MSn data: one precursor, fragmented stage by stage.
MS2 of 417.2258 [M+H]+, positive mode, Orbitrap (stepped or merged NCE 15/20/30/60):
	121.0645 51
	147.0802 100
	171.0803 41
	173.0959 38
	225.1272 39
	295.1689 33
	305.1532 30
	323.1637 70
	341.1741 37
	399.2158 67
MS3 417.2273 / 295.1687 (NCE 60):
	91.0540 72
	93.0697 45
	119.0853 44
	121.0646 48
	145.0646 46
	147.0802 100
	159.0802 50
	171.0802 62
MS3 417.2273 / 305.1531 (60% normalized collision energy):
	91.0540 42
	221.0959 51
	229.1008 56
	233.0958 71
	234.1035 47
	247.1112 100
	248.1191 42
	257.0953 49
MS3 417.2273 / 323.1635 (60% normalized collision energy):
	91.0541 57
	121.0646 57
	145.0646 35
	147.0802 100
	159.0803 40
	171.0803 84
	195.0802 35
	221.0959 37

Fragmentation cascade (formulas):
C24H33O6+, minus C4H10O4 gives C20H23O2+
C24H33O6+, minus C3H12O4 gives C21H21O2+
C24H33O6+, minus C3H10O3 gives C21H23O3+
1. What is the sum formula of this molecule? C24H32O6
2. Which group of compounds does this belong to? Steroids and steroid derivatives / Hydroxysteroids
3. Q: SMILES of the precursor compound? CC1(C)OC2CC3C4CCC5=CC(=O)C=CC5(C)C4C(O)CC3(C)C2(C(=O)CO)O1
4. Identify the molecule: Desonide
